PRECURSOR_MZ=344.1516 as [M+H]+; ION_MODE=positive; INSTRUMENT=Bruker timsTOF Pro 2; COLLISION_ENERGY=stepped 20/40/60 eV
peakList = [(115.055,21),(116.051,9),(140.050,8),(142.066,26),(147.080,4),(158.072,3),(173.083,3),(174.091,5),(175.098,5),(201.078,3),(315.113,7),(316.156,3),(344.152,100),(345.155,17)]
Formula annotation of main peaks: 142.066 C10H8N+, 116.051 C8H6N+, 115.055 C9H7+
Fragment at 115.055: C9H7+
Neutral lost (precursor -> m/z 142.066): C10H10N4O
Which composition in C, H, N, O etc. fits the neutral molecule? C20H17N5O
Structure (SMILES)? Cc1nc(-c2cccc(NC(=O)C3(c4ccc(C#N)cc4)CC3)c2)n[nH]1
Name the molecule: 1-(4-cyanophenyl)-N-[3-(5-methyl-1H-1,2,4-triazol-3-yl)phenyl]cyclopropane-1-carboxamide
